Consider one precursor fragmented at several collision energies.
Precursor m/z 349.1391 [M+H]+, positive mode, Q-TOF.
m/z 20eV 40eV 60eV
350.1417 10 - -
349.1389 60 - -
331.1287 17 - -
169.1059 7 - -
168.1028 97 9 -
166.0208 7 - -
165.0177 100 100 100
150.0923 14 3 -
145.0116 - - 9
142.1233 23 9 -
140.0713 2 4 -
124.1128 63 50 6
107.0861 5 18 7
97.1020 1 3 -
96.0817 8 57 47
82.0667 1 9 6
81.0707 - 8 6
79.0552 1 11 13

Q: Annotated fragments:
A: 331.1287 C18H20FN2OS+, 168.1028 C9H14NO2+, 165.0177 C9H6FS+, 142.1233 C8H16NO+, 124.1128 C8H14N+, 96.0817 C6H10N+
Q: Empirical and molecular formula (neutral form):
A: C18H21FN2O2S
Q: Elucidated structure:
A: CC1C(O)CC2CCC1N2C(=O)NCc1cc2cc(F)ccc2s1
